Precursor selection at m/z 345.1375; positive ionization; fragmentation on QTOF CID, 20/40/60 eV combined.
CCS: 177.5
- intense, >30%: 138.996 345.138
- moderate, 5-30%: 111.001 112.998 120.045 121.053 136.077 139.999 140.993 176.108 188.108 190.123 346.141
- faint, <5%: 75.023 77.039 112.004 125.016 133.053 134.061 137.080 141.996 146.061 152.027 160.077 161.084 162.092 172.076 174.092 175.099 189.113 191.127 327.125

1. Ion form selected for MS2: [M+H]+
2. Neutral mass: 344.1292
3. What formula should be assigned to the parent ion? C19H22ClN2O2+
4. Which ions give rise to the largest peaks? 138.996 C7H4ClO+; 136.077 C8H10NO+; 111.001 C6H4Cl+
5. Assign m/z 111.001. C6H4Cl+
6. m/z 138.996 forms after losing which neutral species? C12H18N2O
7. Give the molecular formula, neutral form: C19H21ClN2O2
8. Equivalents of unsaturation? 10
9. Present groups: amide; methoxy; aniline nitrogen; benzene ring; pyrrolidine; aryl chloride
10. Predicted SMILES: COc1ccccc1N1CCC(CNC(=O)c2ccccc2Cl)C1
